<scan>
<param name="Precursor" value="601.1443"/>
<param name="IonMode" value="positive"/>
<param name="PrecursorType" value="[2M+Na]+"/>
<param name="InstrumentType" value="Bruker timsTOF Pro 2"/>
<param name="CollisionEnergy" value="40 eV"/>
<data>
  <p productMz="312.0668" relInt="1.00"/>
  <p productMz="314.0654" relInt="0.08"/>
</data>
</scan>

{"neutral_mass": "289.0773", "formula": "C15H15NO3S", "rdbe": "9"}
